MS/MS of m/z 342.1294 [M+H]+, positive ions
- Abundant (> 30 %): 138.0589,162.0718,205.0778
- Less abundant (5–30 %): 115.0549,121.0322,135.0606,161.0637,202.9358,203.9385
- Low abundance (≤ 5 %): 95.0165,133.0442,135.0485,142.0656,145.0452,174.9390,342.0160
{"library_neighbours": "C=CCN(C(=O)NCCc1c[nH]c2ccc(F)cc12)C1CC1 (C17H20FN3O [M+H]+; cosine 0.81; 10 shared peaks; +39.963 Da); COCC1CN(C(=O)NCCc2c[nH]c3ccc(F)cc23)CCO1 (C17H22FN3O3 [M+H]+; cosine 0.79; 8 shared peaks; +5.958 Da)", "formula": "C15H20FN3O3S", "fragments": "205.0778 C11H10FN2O+, 162.0718 C10H9FN+, 138.0589 C4H12NO2S+", "smiles": "N(C(=O)NCCc1c[nH]c2ccc(F)cc12)C(C)CS(C)(=O)=O", "instrument": "Bruker timsTOF Pro 2", "collision_energy": "stepped 20/40/60 eV", "ccs": "248.3"}
